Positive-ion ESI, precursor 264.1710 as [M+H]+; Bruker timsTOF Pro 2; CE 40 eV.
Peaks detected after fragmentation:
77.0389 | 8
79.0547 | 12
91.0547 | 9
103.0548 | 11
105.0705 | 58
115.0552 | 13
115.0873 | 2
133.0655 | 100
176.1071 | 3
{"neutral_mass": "263.1634", "precursor_ion": "C14H22N3O2+", "fragments": "176.1071 C11H14NO+; 133.0655 C9H9O+; 115.0552 C9H7+; 105.0705 C8H9+; 103.0548 C8H7+; 91.0547 C7H7+; 79.0547 C6H7+; 77.0389 C6H5+", "diagnostic_ions": "91.0547 = benzyl/tropylium; 77.0389 = phenyl", "formula": "C14H21N3O2", "rdbe": "6", "groups": "amide, urea, benzene ring", "smiles": "O=C(NCCNC(=O)N(C)C)c1ccccc1CC"}
